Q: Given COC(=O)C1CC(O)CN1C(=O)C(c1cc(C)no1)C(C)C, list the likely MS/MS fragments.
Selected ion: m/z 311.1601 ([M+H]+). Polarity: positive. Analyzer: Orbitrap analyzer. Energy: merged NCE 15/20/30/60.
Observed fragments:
tall (>30%): 82.028; 86.060; 146.081; 251.139; 311.160; 68.049. medium (5-30%): 138.091; 279.134; 128.070. short (<5%): 96.044; 58.065; 69.070.
